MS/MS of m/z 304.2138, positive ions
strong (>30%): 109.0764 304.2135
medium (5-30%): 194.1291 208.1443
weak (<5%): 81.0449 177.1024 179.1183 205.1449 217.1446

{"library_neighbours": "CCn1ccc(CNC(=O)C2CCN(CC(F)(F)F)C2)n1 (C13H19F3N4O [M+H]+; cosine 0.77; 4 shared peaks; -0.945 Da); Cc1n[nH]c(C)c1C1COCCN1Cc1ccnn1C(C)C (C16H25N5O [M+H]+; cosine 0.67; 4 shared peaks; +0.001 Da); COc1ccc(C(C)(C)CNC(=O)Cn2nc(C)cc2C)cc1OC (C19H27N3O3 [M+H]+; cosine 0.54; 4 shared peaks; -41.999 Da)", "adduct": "[M+H]+", "formula": "C16H25N5O", "fragments": "208.1443 C11H18N3O+, 194.1291 C10H16N3O+, 109.0764 C6H9N2+", "groups": "secondary amine; imidazole; pyrazole", "smiles": "c1(C2OCCCC2NCc2cnn(CC)c2)nccn1CC", "instrument": "Bruker timsTOF Pro 2", "collision_energy": "20 eV", "ccs": "171.1"}
